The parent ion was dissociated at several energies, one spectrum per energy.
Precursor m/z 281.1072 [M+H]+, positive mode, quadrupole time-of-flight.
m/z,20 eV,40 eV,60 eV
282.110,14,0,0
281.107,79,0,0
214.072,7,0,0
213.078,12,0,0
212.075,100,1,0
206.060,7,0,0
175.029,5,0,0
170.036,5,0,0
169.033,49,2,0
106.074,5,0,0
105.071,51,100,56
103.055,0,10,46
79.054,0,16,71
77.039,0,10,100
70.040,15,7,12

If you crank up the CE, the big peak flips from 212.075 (C10H14NO2S+) to 77.039 (C6H5+).
Based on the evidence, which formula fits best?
C12H16N4O2S
Connectivity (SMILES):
Cc1ccc(S(=O)(=O)NCCn2cncn2)c(C)c1
